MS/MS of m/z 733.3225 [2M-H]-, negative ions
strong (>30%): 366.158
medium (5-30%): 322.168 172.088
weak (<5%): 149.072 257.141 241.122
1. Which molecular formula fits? C19H21N5O3
2. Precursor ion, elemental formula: C38H41N10O6-
3. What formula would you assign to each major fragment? 366.158 C19H20N5O3-, 322.168 C18H20N5O-, 172.088 C10H10N3-, 149.072 C8H9N2O-
4. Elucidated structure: Cc1nn(C)c(C)c1CC(=O)Nc1cccc(-n2ncc(C(=O)O)c2C)c1
5. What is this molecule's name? 5-methyl-1-{3-[2-(1,3,5-trimethyl-1H-pyrazol-4-yl)acetamido]phenyl}-1H-pyrazole-4-carboxylic acid
6. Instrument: Bruker timsTOF Pro 2
7. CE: 20/40/60 eV combined
8. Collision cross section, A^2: 277.3
